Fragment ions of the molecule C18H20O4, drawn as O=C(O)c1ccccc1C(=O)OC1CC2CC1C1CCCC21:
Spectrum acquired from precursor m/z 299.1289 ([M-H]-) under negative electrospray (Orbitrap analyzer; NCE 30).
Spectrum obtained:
strong (>30%): 121.0285 [C7H5O2-] 149.0960 [C10H13O-] 151.1116 [C10H15O-]
medium (5-30%): 147.0077 [C8H3O3-] 227.1425 [C16H19O-] 255.1374 [C17H19O2-] 299.1270 [C18H19O4-]
weak (<5%): 81.0339 [C5H5O-] 119.0493 [C8H7O-] 165.0181 [C8H5O4-] 169.1221 177.0908 [C11H13O2-] 211.1112 [C15H15O-]
